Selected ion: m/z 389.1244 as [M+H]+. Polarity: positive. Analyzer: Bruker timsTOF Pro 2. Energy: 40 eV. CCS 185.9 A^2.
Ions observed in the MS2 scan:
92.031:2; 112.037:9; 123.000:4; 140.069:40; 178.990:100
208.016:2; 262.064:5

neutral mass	388.1165
precursor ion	C18H21ClF3N2O2+
fragments	178.990 C9H4ClO2+, 140.069 C5H9F3N+, 112.037 C3H5F3N+
formula	C18H20ClF3N2O2
rdbe	8
groups	amide, tertiary amine, benzene ring, pyrrolidine, furan, trifluoromethyl, aryl chloride
smiles	O=C(c1cc2cc(Cl)ccc2o1)N1CCC(CN(CC)CC(F)(F)F)C1
